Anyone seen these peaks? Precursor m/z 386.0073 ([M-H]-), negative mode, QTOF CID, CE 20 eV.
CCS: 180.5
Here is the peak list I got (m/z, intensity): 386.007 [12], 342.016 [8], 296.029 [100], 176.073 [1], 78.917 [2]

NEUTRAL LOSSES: CO2 (carbon dioxide) to 342.016
FORMULA: C15H18BrNO4S
GROUPS: carboxylic acid, amide, methoxy, thioether, benzene ring, aryl bromide
SMILES: COc1ccc(CCC(=O)NC2(C(=O)O)CCSC2)cc1Br
